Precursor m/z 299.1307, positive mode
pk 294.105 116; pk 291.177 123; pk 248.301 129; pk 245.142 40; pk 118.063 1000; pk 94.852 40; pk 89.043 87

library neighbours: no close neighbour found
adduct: [M+H]+
neutral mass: 298.1230
formula: C16H15FN4O
fragments: 118.063 C8H8N+
rdbe: 11
smiles: N#Cc1cc(NC(=O)c2ccn(C3CCCC3)n2)ccc1F
instrument: Bruker timsTOF Pro 2
collision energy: 40/60 eV combined
ccs: 254.7
